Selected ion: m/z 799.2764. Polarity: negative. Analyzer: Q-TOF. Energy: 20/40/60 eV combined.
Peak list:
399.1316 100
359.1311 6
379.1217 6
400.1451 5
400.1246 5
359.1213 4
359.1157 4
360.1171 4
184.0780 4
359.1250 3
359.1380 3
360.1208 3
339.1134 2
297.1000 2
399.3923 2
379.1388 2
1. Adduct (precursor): [2M-H]-
2. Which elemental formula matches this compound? C22H19F3N2O2
3. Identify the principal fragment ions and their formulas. 359.1380 C20H18F3N2O-
4. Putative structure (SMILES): CN(Cc1ccc(C(=O)NCC(F)(F)F)cc1)C(=O)c1ccc2ccccc2c1
5. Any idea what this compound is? N-methyl-N-({4-[(2,2,2-trifluoroethyl)carbamoyl]phenyl}methyl)naphthalene-2-carboxamide
